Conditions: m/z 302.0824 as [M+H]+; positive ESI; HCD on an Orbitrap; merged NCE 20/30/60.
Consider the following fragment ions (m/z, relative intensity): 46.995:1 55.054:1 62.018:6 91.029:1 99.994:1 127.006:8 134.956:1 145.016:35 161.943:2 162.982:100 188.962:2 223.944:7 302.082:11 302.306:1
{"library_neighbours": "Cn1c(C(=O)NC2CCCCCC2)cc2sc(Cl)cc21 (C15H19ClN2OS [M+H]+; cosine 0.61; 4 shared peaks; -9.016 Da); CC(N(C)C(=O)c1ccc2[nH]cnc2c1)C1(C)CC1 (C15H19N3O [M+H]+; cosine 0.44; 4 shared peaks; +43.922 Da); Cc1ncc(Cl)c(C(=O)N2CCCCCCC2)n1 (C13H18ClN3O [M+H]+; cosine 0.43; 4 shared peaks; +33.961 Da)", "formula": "C13H17Cl2N3O", "smiles": "O=C(Nc1cc(Cl)nc(Cl)c1)NC1CCCCCC1"}
